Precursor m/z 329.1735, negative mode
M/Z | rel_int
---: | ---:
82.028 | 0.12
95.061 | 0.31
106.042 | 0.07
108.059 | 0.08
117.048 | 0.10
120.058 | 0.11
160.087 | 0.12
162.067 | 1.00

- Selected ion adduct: [M-H]-
- Top-ranked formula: C16H22N6O2
- Which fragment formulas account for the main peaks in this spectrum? 162.067 C8H8N3O-; 160.087 C9H10N3-; 120.058 C6H6N3-; 95.061 C5H7N2-; 82.028 C4H4NO-
- Resolved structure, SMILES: CCn1nccc1C1NC(=O)CCC1NC(=O)c1cc(C)nn1C
- Instrument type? Bruker timsTOF Pro 2
- Energy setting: 60 eV
- CCS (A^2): 182.1
